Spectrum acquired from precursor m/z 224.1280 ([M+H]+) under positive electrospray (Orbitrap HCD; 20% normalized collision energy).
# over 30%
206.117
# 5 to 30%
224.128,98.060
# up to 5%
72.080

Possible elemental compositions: C10H19F2NS (+0.4 ppm), C12H17NO3 (-0.5 ppm), C7H18ClN5O (+3.3 ppm), C6H18N5O2P (+4.1 ppm). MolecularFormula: C12H17NO3. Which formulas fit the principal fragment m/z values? 206.117 C12H16NO2+; 98.060 C5H8NO+; 72.080 C4H10N+.
